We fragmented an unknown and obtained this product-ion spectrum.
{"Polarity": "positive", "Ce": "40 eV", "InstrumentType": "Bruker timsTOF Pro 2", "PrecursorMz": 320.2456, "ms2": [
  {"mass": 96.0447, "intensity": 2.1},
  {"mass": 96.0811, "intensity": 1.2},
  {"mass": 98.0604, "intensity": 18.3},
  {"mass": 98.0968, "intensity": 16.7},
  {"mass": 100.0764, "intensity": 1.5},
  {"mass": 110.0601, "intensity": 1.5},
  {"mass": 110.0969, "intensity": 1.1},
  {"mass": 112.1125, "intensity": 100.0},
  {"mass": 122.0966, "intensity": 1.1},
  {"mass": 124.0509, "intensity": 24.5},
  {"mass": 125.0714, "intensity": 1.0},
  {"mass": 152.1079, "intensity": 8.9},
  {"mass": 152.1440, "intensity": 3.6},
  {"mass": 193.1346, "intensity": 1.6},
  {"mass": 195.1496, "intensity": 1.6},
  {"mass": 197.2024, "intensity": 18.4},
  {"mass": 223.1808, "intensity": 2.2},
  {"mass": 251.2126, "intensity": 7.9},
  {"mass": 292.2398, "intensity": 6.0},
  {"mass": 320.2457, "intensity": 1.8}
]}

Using [M+H]+, the arithmetic 320.2456 - 1.0073 gives 319.2383 Da for M.
Within 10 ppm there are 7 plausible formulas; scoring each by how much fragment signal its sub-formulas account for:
C14H30FN5O2 -0.1 ppm, 80%
C15H34N3O2P -1.7 ppm, 73%
C16H34ClN3O -2.2 ppm, 62%
C17H29N5O +3.5 ppm, 100%
C14H33N5OS -7.1 ppm, 73%
Fragments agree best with C17H29N5O, which has 6 rings plus double bonds and a +3.5 ppm error.
Consistent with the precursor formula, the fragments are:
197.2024 C12H25N2+, loss of C5H5N3O
152.1440 C10H18N+, loss of C7H12N4O
152.1079 C9H14NO+, loss of C8H16N4
124.0509 C5H6N3O+, loss of C12H24N2
112.1125 C7H14N+, loss of C10H16N4O
98.0968 C6H12N+, loss of C11H18N4O
98.0604 C5H8NO+, loss of C12H22N4
Here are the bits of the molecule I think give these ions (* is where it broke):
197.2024 *N1CCCC(CN2CCCCCC2)C1
124.0509 *C(=O)Cc1cnnn1C
112.1125 *CN1CCCCCC1
98.0968 *N1CCCCCC1
Identified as Cn1nncc1CC(=O)N1CCCC(CN2CCCCCC2)C1 (molecular formula C17H29N5O).
